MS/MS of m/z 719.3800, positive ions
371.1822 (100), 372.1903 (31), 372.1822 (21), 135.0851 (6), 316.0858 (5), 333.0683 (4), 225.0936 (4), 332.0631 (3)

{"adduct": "[2M+Na]+", "neutral_mass": "348.1950", "formula": "C21H24N4O", "instrument": "Bruker timsTOF Pro 2", "collision_energy": "60 eV", "ccs": "258.3"}
